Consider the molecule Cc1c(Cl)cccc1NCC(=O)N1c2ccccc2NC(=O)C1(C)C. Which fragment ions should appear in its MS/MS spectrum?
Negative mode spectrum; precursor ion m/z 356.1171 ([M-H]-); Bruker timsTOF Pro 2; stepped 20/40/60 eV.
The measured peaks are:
356.116 999
270.080 44
180.022 35
175.087 924
159.056 87
157.077 758
133.040 51
131.061 191
117.045 468
